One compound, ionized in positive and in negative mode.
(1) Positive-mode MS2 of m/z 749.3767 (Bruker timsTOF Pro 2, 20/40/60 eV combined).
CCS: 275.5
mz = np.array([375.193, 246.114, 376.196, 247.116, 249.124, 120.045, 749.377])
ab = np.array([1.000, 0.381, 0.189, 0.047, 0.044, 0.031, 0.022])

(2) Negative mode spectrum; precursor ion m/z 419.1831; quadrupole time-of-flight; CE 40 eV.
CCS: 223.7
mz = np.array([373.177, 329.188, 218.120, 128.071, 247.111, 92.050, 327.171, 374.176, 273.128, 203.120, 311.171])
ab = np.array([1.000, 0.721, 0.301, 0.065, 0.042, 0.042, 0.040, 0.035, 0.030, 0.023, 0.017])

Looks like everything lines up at 374.1847 from 749.3767 as [2M+H]+, 374.1849 from 419.1831 as [M+HCOO]- neutral.
What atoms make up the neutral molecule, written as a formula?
C20H26N2O5
Key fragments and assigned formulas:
from the [2M+H]+ precursor, 375.193 C20H27N2O5+; 249.124 C13H17N2O3+; 246.114 C14H16NO3+; 120.045 C7H6NO+
Which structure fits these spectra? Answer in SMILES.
CC1CC(C(=O)Nc2ccc(C(=O)N3CCC(C(=O)O)CC3)cc2)CCO1
